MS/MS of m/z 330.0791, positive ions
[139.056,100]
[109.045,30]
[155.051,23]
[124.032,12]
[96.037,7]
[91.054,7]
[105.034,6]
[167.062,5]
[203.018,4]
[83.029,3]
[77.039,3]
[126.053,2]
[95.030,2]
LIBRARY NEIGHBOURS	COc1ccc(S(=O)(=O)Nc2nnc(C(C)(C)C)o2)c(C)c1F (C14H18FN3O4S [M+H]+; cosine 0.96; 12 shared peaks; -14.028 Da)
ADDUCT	[M+H]+
FORMULA	C12H15F4NO3S
DIAGNOSTIC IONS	109.045 = fluorobenzyl, 77.039 = phenyl
SMILES	COc1ccc(S(=O)(=O)N(C)CCC(F)(F)F)c(C)c1F
INSTRUMENT	Bruker timsTOF Pro 2
COLLISION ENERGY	40 eV
CCS	159.9
